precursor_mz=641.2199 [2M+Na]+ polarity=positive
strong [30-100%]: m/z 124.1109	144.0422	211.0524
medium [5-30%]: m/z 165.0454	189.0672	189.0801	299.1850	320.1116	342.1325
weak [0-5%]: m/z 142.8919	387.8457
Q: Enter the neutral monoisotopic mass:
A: 309.1147
Q: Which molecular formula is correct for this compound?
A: C14H19N3O3S
Q: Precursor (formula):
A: C28H38N6NaO6S2+
Q: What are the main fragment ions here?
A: 165.0454 C6H10N2NaS+, 144.0422 C7H7NNaO+
Q: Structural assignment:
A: CCn1nc(C)c(S(=O)(=O)Nc2c(C)cccc2O)c1C
Q: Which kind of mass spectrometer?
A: Bruker timsTOF Pro 2
Q: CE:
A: 60 eV
Q: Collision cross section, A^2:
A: 245.4
